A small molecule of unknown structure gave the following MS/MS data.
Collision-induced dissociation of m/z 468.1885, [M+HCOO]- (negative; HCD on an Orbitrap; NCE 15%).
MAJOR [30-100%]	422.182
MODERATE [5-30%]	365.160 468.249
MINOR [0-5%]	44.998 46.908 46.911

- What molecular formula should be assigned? C22H25N5O4
- Present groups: alcohol, urea, pyridine
- SMILES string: CNC(=O)Nc1cc(Oc2cncc(C)c2)c(-c2ccc(OCC(C)(C)O)nc2)cn1
